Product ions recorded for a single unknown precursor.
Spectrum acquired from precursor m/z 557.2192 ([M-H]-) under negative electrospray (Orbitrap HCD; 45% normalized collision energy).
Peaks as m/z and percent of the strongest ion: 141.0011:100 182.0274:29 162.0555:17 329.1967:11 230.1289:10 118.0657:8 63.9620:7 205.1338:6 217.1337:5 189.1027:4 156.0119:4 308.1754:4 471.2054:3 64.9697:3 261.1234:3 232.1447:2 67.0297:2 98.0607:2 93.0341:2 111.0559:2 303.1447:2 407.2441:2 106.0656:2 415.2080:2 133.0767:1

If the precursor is [M-H]-, then M = 557.2192 + 1.0073 = 558.2265 Da.
My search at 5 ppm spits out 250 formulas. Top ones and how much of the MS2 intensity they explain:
C25H40FN4O3PS2 +0.2 ppm, 100%
C17H36FN10O6PS +0.6 ppm, 100%
C26H34N6O6S +0.8 ppm, 100%
Tie-break: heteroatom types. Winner C26H34N6O6S (+0.8 ppm, RDBE 13); runner-up C25H40FN4O3PS2 needs more element kinds.
How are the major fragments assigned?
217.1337 C13H17N2O-, loss of C13H16N4O5S
205.1338 C12H17N2O-, loss of C14H16N4O5S
182.0274 C8H8NO2S-, loss of C18H25N5O4
162.0555 C9H8NO2-, loss of C17H25N5O4S
141.0011 C6H5O2S-, loss of C20H28N6O4
118.0657 C8H8N-, loss of C18H25N5O6S
63.9620 O2S-, loss of C26H33N6O4
Which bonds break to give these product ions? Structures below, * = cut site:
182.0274 *CCN(*)S(=O)(=O)c1ccccc1
141.0011 *S(=O)(=O)c1ccccc1
Output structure NC(N)=NCCCCC(=O)Nc1ccc(CC(NC(=O)C2CCCN2S(=O)(=O)c2ccccc2)C(=O)O)cc1, formula C26H34N6O6S.
